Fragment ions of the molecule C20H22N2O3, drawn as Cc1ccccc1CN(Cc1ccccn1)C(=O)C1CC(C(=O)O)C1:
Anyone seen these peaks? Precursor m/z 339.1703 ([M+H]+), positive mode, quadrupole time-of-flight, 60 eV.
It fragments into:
**large, above 30% of base peak** 105.070 [C8H9+]
**medium, 5-30%** 77.039 [C6H5+]; 79.055 [C6H7+]; 103.055 [C8H7+]
